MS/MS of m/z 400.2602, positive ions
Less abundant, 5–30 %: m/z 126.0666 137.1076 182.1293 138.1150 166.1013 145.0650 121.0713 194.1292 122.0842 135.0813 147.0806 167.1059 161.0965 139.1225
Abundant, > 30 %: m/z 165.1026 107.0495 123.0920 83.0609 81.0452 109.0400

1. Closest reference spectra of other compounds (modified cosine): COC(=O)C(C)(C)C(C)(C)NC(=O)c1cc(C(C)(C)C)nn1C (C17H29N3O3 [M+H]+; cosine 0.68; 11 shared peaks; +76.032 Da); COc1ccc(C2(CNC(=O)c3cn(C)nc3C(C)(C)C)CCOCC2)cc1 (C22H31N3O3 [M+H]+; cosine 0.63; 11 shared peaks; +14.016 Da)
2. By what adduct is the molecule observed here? [M+H]+
3. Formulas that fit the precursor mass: C23H33N3O3 (+1.8 ppm), C13H34FN9O2S (-2.7 ppm), C21H30FN7 (-4.4 ppm), C19H29N9O (+8.6 ppm), C17H38FN3O4S (-9.5 ppm); 45 CHNOPSFCl formulas within 10 ppm
4. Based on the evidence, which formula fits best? C23H33N3O3
5. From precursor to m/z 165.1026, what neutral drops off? C14H21NO2
6. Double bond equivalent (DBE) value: 9
7. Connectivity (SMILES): CCOc1ccc(C2(CNC(=O)c3cc(C(C)(C)C)nn3C)CCOCC2)cc1
8. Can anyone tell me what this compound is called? 3-tert-butyl-N-{[4-(4-ethoxyphenyl)oxan-4-yl]methyl}-1-methyl-1H-pyrazole-5-carboxamide
9. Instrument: Bruker timsTOF Pro 2
10. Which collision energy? 60 eV
11. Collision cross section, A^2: 207.3
